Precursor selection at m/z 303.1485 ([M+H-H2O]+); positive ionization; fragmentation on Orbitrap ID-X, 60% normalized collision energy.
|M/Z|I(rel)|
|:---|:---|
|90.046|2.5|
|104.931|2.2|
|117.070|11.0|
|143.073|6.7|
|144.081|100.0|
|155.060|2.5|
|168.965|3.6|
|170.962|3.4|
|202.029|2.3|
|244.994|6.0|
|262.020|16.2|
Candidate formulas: C12H24N4O4S (-0.1 ppm), C15H21ClN6 (+0.5 ppm), C15H20F4N2O (+1.9 ppm), C20H20N2O2 (-2.2 ppm), C12H22ClFN6O (-3.1 ppm); 16 CHNOPSFCl formulas within 5 ppm
Neutral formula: C20H20N2O2
Q: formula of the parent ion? C20H19N2O+
Proposed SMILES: O=C(CCC(=O)c1ccccc1)NCCc1c[nH]c2ccccc12
